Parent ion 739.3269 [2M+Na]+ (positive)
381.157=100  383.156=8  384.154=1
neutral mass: 358.1675
formula: C15H26N4O4S
instrument: Bruker timsTOF Pro 2
collision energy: 40 eV
ccs: 273.6
